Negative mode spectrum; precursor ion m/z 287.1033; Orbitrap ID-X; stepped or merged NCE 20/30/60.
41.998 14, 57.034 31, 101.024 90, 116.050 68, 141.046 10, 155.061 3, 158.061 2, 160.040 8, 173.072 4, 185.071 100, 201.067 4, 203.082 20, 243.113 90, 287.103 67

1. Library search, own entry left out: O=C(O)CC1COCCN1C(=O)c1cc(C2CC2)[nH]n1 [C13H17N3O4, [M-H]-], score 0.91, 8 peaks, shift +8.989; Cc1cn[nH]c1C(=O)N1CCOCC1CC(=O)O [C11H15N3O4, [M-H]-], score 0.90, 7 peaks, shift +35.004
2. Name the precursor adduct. [M-H]-
3. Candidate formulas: C13H18F2N2OS (-0.7 ppm), C11H20F3O3P (+1.3 ppm), C15H16N2O4 (-1.5 ppm); 17 CHNOPSFCl formulas within 5 ppm
4. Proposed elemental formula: C15H16N2O4
5. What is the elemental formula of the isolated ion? C15H15N2O4-
6. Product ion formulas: 243.113 C14H15N2O2-, 185.071 C11H9N2O-, 101.024 C4H5O3-
7. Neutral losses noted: CO2 (carbon dioxide) to 243.113
8. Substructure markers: 41.998 = cyanate
9. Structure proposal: O=C(O)CC1COCCN1C(=O)c1cccc2cc[nH]c12
